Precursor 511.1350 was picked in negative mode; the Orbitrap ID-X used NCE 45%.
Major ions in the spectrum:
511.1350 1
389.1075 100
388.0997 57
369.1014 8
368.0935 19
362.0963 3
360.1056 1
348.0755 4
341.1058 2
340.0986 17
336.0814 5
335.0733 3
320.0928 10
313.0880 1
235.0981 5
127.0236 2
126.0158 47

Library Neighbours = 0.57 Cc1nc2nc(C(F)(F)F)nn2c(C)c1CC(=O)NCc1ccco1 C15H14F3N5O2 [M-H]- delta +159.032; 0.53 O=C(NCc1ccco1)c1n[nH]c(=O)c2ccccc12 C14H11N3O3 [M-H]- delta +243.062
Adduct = [M-H]-
Neutral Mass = 512.1442
Formula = C24H22F2N6O3S
Precursor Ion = C24H21F2N6O3S-
Groups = ketone, aniline nitrogen, sulfonamide, benzene ring, pyridine, pyrimidine, aryl fluoride
Smiles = N(c1ccc(F)c(C(=O)c2c[nH]c3ncc(-c4cnc(C5CC5)nc4)cc23)c1F)S(=O)(=O)N(C)CC
